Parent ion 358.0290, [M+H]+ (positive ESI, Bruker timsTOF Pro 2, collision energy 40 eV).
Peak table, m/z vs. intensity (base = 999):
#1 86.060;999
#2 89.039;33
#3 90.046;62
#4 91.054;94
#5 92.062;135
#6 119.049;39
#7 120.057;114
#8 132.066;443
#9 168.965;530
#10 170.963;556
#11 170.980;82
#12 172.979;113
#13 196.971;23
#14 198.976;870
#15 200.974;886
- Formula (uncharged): C14H16BrNO5
- Molecular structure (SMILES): COc1ccc(Br)cc1CC(=O)N1CCOCC1C(=O)O
